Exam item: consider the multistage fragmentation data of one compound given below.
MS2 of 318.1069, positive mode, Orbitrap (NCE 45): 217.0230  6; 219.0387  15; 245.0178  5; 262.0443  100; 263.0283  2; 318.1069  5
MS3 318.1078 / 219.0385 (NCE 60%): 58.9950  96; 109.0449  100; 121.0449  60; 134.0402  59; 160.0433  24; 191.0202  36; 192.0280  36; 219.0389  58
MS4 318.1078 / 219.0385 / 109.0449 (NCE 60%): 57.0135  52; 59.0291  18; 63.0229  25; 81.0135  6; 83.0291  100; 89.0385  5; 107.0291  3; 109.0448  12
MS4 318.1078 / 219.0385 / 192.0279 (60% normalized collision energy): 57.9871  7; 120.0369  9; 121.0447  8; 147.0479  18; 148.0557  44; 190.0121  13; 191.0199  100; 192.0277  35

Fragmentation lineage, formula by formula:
C16H17FN3OS+, minus C5H9NO gives C11H8FN2S+, minus CHN gives C10H7FNS+
State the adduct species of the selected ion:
[M+H]+
Write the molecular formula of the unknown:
C16H16FN3OS
Translate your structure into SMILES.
CC(C)(C)NC(=O)c1csc2nc(-c3ccc(F)cc3)cn12
